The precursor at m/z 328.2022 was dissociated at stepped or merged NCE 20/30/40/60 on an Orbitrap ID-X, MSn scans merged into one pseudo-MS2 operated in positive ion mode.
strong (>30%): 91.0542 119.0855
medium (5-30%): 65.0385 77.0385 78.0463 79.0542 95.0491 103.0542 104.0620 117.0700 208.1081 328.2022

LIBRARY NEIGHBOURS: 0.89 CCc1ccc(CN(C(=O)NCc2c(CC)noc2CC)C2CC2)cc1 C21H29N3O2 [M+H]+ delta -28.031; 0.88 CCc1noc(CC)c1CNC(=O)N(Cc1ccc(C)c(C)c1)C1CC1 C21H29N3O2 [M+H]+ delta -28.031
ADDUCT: [M+H]+
NEUTRAL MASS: 327.1947
FORMULA: C19H25N3O2
FRAGMENTS: 119.0855 C9H11+, 104.0620 C8H8+, 91.0542 C7H7+, 77.0385 C6H5+, 65.0385 C5H5+
DIAGNOSTIC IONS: 91.0542 = benzyl/tropylium, 77.0385 = phenyl
SMILES: Cc1nc(C(=O)N2CCN(Cc3ccc(C)c(C)c3)CC2)c(C)o1
NAME: 1-(2,5-DIMETHYL-1,3-OXAZOLE-4-CARBONYL)-4-[(3,4-DIMETHYLPHENYL)METHYL]PIPERAZINE
